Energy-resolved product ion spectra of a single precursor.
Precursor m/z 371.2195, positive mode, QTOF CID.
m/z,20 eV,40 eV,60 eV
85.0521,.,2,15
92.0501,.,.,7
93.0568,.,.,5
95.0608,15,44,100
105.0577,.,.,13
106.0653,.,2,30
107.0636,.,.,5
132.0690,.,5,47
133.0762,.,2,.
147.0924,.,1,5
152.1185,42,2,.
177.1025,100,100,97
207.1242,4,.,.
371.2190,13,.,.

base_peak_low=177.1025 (C10H13N2O+); base_peak_high=95.0608 (C5H7N2+)
{"adduct": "[M+H]+", "fragments": "177.1025 C10H13N2O+; 152.1185 C8H14N3+; 132.0690 C8H8N2+; 105.0577 C7H7N+; 95.0608 C5H7N2+", "formula": "C19H26N6O2", "smiles": "Cn1ccnc1CN(C(=O)NCc1ccc(N2CCOCC2)nc1)C1CC1"}
